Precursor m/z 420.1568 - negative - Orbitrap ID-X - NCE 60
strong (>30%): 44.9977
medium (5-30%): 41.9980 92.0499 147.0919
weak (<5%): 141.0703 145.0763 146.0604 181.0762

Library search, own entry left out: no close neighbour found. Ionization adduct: [M+HCOO]-. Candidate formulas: C14H23ClFN7O2 (0.0 ppm), C22H21N3O3 (+0.8 ppm), C15H27ClN5O2P (-1.3 ppm), C13H28Cl2FN5O2 (-4.8 ppm); 41 CHNOPSFCl formulas within 5 ppm. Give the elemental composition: C22H21N3O3. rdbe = 14. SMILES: c1ccc(N2CC(CNC(=O)NCc3cccc4ccccc34)OC2=O)cc1.
